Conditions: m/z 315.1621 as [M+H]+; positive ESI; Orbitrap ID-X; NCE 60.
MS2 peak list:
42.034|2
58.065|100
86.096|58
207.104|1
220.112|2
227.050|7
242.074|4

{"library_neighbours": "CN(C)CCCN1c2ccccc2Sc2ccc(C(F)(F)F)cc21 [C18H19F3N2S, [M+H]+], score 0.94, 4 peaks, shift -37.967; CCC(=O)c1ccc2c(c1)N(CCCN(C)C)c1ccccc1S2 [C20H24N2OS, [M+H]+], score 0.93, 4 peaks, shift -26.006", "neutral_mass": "314.1550", "formula": "C19H23ClN2", "fragments": "227.050 C14H10ClN+; 86.096 C5H12N+; 58.065 C3H8N+", "diagnostic_ions": "58.065 = dimethyliminium", "groups": "tertiary amine; aniline nitrogen; benzene ring; aryl chloride", "smiles": "CN(C)CCCN1c2ccccc2CCc2ccc(Cl)cc21", "name": "clomipramine"}
